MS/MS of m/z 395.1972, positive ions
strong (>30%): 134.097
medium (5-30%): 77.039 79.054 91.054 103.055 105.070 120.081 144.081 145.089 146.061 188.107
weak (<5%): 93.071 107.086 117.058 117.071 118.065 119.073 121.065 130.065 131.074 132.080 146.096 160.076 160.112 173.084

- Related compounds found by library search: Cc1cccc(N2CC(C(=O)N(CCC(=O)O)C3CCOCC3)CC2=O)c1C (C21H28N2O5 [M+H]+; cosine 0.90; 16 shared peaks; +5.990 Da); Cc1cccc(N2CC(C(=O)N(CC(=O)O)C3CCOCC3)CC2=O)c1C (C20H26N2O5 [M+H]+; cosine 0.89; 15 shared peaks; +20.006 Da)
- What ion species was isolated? [M+H]+
- What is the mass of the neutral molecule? 394.1893
- Which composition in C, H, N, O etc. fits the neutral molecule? C23H26N2O4
- Which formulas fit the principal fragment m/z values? 146.061 C9H8NO+; 134.097 C9H12N+; 120.081 C8H10N+; 105.070 C8H9+; 103.055 C8H7+
- Any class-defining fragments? 120.081 = phenylalanine immonium; 91.054 = benzyl/tropylium; 77.039 = phenyl
- What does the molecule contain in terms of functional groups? ester, amide, lactam, methoxy, benzene ring
- What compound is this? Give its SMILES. COC(=O)C(Cc1ccccc1)NC(=O)C1CC(=O)N(c2cccc(C)c2C)C1
- Proposed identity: methyl 2-{[1-(2,3-dimethylphenyl)-5-oxopyrrolidin-3-yl]formamido}-3-phenylpropanoate
- Instrument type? Bruker timsTOF Pro 2
- Collision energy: 60 eV
- CCS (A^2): 197.6
